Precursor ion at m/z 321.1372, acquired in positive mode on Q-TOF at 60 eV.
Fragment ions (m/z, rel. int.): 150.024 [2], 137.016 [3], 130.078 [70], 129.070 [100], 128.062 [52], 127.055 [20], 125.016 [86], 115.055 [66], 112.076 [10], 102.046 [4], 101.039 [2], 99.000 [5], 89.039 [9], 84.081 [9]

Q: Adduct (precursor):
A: [M+H]+
Q: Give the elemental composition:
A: C17H21ClN2O2
Q: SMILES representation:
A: CN1CCC(C)(C(=O)NC2CC(c3cccc(Cl)c3)C2)C1=O
